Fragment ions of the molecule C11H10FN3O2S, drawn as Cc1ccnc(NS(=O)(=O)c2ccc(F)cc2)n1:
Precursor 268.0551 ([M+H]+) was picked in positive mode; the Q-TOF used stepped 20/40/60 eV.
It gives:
69.0453 3; 74.0156 10; 75.0233 23; 81.0453 4; 82.0530 16; 95.0298 94; 109.0643 25; 123.0363 4; 158.9919 36; 172.0187 9; 202.0781 19; 250.0451 7; 268.0555 100
CCS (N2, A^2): 154.2
